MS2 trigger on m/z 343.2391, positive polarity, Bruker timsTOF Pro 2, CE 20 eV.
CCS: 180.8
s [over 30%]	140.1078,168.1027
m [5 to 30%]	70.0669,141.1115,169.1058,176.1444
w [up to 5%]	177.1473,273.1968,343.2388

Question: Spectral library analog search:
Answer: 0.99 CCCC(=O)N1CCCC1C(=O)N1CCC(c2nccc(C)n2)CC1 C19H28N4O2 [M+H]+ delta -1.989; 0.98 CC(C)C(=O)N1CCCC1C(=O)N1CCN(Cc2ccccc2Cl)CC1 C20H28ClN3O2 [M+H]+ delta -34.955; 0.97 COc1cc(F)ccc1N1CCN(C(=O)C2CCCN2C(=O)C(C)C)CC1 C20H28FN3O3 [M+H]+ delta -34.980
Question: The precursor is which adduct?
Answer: [M+H]+
Question: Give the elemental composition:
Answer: C21H30N2O2
Question: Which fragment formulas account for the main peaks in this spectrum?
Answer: 273.1968 C17H25N2O+, 176.1444 C12H18N+, 168.1027 C9H14NO2+, 140.1078 C8H14NO+, 70.0669 C4H8N+
Question: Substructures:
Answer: amide; benzene ring; pyrrolidine
Question: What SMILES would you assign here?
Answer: CCCC(=O)N1CCCC1C(=O)N1CCCC1Cc1ccc(C)cc1
